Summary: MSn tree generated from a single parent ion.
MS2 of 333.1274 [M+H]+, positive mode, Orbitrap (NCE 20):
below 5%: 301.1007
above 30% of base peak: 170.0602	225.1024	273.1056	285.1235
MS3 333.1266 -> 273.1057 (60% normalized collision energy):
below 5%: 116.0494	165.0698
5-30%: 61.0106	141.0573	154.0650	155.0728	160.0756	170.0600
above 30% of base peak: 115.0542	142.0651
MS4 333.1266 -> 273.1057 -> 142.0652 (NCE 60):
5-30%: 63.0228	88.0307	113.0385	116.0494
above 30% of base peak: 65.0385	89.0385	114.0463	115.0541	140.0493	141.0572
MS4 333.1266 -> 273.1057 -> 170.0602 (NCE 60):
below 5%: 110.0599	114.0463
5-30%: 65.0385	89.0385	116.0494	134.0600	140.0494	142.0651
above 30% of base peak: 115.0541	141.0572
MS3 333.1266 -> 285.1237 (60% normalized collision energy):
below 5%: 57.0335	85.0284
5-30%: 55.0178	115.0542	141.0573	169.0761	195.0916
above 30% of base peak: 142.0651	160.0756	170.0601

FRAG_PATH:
C17H21N2O3S+ -(C2H4O2)-> C15H17N2OS+ -(C5H9NOS)-> C10H8N+
C17H21N2O3S+ -(C2H4O2)-> C15H17N2OS+ -(C4H9NS)-> C11H8NO+
C17H21N2O3S+ -(CH4S)-> C16H17N2O3+
Question: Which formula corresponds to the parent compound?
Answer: C17H20N2O3S
Question: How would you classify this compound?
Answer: Organic acids and derivatives > Carboxylic acids and derivatives > Amino acids, peptides, and analogues
Question: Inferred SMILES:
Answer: COC(=O)C(CCSC)NC(=O)c1cccc(-n2cccc2)c1
